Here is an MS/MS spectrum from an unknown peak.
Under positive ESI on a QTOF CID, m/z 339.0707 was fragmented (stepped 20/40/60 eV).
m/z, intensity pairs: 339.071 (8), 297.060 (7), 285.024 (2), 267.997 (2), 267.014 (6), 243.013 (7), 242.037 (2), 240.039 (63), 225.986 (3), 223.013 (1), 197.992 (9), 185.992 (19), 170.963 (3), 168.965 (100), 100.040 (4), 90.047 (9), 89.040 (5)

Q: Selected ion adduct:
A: [M+H]+
Q: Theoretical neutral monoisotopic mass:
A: 338.0630
Q: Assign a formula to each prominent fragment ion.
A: 240.039 C11H15BrN+, 185.992 C7H9BrN+, 168.965 C7H6Br+
Q: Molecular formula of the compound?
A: C15H19BrN2O2
Q: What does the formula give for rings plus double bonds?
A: 7
Q: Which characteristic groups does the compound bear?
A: amide; benzene ring; aryl bromide
Q: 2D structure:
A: CC(=O)NCC(=O)N(Cc1cccc(Br)c1)CC1CC1
